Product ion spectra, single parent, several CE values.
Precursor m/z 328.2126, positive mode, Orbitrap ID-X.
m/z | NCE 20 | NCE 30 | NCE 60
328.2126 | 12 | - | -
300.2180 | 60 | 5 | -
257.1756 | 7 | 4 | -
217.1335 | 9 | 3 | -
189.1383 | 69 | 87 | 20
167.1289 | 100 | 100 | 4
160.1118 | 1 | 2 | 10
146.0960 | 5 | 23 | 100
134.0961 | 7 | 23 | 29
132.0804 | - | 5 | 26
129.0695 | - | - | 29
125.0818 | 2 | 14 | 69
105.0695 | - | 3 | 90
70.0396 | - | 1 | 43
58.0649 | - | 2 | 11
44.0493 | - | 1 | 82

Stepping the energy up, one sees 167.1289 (C8H15N4+) lose its lead to 146.0960 (C10H12N+).
Q: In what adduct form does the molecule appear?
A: [M+H]+
Q: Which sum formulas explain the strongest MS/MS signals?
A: 300.2180 C17H26N5+, 189.1383 C12H17N2+, 167.1289 C8H15N4+, 160.1118 C11H14N+, 146.0960 C10H12N+, 134.0961 C9H12N+, 132.0804 C9H10N+, 129.0695 C10H9+
Q: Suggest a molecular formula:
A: C18H25N5O
Q: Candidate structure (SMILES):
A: CC(C)n1ncnc1CN1CCCNC(=O)C1Cc1ccccc1
